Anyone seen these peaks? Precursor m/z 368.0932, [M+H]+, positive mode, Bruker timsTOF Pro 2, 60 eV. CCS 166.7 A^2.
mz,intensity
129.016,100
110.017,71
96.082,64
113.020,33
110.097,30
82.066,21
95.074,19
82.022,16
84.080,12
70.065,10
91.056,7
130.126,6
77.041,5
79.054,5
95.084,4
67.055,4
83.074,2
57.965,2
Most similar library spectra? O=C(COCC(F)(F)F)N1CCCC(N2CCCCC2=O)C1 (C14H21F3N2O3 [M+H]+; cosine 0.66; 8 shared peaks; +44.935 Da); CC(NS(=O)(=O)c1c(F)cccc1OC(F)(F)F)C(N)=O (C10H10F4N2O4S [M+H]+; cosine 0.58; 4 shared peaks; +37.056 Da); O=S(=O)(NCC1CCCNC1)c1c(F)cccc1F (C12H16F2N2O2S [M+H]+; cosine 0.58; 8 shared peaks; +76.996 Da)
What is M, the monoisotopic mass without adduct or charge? 367.0865
Candidate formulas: C13H19F6NS2 (-1.1 ppm), C15H17F4NO3S (-1.6 ppm), C10H21ClF3N5S2 (-5.4 ppm), C18H13F4NO3 (+7.5 ppm), C20H15ClFN3O (-7.7 ppm); 129 CHNOPSFCl formulas within 10 ppm
So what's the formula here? C15H17F4NO3S
Give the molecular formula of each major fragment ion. 110.097 C7H12N+; 110.017 C6H3FO+; 96.082 C6H10N+
Resolved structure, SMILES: CN(C(C1CC1)C1CC1)S(=O)(=O)c1c(F)cccc1OC(F)(F)F
